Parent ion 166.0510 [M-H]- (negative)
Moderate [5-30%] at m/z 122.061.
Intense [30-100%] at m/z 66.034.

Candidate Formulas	C8H9NO3 (+0.2 ppm), C6H11F2NS (+1.5 ppm)
Formula	C8H9NO3
Fragments	122.061 C7H8NO-, 66.034 C4H4N-
Rdbe	5
Smiles	O=C(O)c1onc2c1CCCC2
Instrument	Orbitrap ID-X
Collision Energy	NCE 20%
